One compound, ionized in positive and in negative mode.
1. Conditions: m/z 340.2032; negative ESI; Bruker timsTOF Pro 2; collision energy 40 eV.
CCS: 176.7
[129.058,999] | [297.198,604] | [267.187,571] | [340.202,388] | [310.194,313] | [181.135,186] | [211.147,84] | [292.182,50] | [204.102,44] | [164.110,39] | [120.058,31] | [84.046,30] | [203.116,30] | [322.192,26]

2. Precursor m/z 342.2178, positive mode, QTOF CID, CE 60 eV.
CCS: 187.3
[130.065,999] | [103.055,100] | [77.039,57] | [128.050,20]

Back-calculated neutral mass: 341.2105 from 340.2032 as [M-H]-, 341.2105 from 342.2178 as [M+H]+.
Which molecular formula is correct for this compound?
C20H27N3O2
Assign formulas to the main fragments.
from the [M+H]+ precursor, 130.065 C9H8N+, 77.039 C6H5+
Candidate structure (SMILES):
c1c[nH]c2cccc(CN3CCC(CC4OCCC4C(N)=O)CC3)c12
